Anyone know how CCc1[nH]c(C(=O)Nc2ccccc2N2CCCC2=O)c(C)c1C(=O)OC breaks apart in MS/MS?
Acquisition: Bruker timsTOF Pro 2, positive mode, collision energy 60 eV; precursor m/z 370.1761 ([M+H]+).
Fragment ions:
> productMz=77.039 y=36
> productMz=79.018 y=33
> productMz=79.055 y=60
> productMz=81.070 y=6
> productMz=93.058 y=7
> productMz=106.066 y=71
> productMz=108.081 y=7
> productMz=111.081 y=6
> productMz=119.061 y=15
> productMz=123.069 y=7
> productMz=134.061 y=80
> productMz=136.077 y=12
> productMz=138.092 y=12
> productMz=147.056 y=20
> productMz=151.063 y=18
> productMz=159.093 y=27
> productMz=162.056 y=76
> productMz=164.071 y=17
> productMz=177.102 y=9
> productMz=194.082 y=100
